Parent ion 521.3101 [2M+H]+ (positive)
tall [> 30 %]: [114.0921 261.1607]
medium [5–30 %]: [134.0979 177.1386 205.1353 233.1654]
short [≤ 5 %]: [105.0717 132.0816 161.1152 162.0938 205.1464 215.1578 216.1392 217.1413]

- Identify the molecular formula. C15H20N2O2
- Double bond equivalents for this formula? 7
- Proposed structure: CCC(=O)N1CCCNC(=O)C1Cc1ccccc1
- Chemical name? 3-benzyl-4-propanoyl-1,4-diazepan-2-one
- MS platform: Bruker timsTOF Pro 2
- Which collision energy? 20/40/60 eV combined
